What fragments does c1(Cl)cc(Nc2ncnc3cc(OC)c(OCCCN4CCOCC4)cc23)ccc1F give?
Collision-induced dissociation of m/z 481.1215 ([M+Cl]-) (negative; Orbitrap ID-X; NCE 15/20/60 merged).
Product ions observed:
30-100%:
302.0133 [C14H6ClFN3O2-], 445.1431 [C22H23ClFN4O3-]
5-30%:
274.0185 [C13H6ClFN3O-], 316.0288, 317.0368
0-5%:
288.0340 [C14H8ClFN3O-], 289.0852, 316.0710, 481.1202
